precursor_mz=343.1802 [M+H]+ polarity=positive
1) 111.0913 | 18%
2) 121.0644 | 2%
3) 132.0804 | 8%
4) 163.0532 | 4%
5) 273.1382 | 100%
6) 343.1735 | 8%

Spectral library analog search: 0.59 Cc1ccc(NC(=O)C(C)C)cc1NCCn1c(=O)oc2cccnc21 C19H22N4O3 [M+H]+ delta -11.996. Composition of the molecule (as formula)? C15H26N4O3S. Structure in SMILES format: CCn1cc(S(=O)(=O)N2CCCN(C(=O)C(C)C)CC2)nc1C. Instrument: Orbitrap ID-X. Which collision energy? NCE 30.
